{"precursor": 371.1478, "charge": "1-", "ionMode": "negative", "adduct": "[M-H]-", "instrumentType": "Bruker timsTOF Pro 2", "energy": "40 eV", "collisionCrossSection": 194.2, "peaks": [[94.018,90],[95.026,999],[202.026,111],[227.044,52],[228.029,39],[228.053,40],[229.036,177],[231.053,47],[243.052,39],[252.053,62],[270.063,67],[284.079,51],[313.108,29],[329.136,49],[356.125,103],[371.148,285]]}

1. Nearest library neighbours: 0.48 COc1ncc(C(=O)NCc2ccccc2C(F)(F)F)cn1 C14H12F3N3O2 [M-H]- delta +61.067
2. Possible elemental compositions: C16H28Cl2F2N2O (+1.1 ppm), C17H20N6O4 (+1.3 ppm), C17H21ClN8 (-7.2 ppm); 91 CHNOPSFCl formulas within 10 ppm
3. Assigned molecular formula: C17H20N6O4
4. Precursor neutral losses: CH3 (a methyl radical) to 356.125
5. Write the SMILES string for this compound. COc1ccc(NC(=O)c2cc(O)ncn2)c(N2CCN(C(C)=O)CC2)n1
